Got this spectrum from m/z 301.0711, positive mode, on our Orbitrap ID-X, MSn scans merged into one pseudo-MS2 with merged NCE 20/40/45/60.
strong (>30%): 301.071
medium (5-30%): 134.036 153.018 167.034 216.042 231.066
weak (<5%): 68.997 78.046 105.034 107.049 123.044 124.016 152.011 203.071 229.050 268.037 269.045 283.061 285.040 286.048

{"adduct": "[M+H]+", "candidate_formulas": "C12H9ClN8 (-0.2 ppm), C17H16OS2 (-1.4 ppm), C16H12O6 (+1.5 ppm), C11H13ClN4O4 (+4.3 ppm), C11H13ClF4N2O (-4.8 ppm); 28 CHNOPSFCl formulas within 5 ppm", "formula": "C16H12O6", "fragments": "269.045 C15H9O5+; 153.018 C7H5O4+; 134.036 C8H6O2+", "neutral_losses": "CH4O (methanol) to 269.045", "class": "Isoflav-2-enes", "smiles": "COc1cc(O)cc2occ(-c3ccc(O)cc3O)c(=O)c12", "name": "Barpisoflavone A", "reported_from": "Phaseolus coccineus, Lupinus luteus"}
